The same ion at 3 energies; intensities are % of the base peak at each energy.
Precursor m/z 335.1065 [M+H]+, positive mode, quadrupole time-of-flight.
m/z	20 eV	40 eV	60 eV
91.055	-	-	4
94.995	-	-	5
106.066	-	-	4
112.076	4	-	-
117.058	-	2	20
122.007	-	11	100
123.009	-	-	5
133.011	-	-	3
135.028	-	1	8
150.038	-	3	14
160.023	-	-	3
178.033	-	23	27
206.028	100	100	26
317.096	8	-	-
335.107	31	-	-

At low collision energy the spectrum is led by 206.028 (C10H8NO2S+); at high energy, 122.007 (C6H4NS+) takes over.
Q: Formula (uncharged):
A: C16H18N2O4S
Q: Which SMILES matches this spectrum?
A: CC1Sc2ccc(C(=O)N3CCCC(C(=O)O)C3)cc2NC1=O
